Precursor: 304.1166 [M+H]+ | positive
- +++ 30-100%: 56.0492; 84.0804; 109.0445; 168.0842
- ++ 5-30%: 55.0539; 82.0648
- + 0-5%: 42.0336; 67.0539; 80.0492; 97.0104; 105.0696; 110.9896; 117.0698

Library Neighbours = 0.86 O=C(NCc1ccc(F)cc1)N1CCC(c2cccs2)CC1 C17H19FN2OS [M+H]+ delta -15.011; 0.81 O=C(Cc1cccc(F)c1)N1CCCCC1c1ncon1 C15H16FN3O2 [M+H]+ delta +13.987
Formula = C17H18FNOS
Precursor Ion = C17H19FNOS+
Fragments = 168.0842 C9H14NS+, 109.0445 C7H6F+, 84.0804 C5H10N+
Groups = amide; benzene ring; piperidine; thiophene; aryl fluoride
Smiles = c1sccc1C1CCN(C(=O)Cc2ccc(F)cc2)CC1
Instrument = Orbitrap ID-X
Collision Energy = 60% (normalized)
